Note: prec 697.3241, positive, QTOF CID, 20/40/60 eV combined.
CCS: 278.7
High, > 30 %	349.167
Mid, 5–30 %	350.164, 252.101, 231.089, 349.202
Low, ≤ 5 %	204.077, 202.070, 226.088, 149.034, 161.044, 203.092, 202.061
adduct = [2M+H]+
formula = C20H20N4O2
groups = amide, benzene ring, pyridine, pyrazole
smiles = n1(-c2cnn(C)c2)cc(C(=O)NC2CC2c2ccc(C)cc2)ccc1=O
